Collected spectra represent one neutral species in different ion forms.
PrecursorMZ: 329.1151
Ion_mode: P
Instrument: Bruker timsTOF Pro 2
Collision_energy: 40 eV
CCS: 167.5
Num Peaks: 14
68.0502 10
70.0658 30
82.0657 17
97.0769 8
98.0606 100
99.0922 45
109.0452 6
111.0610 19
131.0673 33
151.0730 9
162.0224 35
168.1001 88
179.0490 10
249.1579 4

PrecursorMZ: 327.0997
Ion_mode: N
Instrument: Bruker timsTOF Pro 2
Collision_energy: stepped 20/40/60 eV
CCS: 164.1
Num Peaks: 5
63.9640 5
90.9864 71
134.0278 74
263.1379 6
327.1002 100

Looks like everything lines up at 328.1078 from 329.1151 as [M+H]+; 328.1070 from 327.0997 as [M-H]- neutral.
1. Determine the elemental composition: C12H19F3N2O3S
2. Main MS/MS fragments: from the [M+H]+ precursor, 168.1001 C7H13F3N+; 162.0224 C5H8NO3S+; 131.0673 C7H9F2+; 98.0606 C5H8NO+; 70.0658 C4H8N+
3. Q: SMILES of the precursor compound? O=S1(=O)C(C(=O)NC2(C(F)(F)F)CCCCC2)CCN1C
